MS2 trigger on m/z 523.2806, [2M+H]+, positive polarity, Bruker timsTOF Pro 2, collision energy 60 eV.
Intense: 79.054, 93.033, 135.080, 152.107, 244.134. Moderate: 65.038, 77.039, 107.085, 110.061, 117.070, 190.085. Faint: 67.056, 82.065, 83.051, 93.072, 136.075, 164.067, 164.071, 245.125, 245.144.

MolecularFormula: C15H19NO3. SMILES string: C(=O)(NC1CC2(C(=O)O)CC12)C1C2C3CCC(C3)C12.
